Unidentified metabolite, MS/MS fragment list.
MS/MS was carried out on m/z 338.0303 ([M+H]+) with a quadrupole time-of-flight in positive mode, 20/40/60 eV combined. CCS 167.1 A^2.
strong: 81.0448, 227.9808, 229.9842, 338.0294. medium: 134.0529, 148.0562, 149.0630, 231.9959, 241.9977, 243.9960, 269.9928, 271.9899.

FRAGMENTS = 241.9977 C10H10BrFN+; 227.9808 C9H8BrFN+; 81.0448 C4H5N2+
FORMULA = C14H13BrFN3O
RDBE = 9
SMILES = O=C(Cn1cccn1)N1CCc2c(Br)ccc(F)c2C1
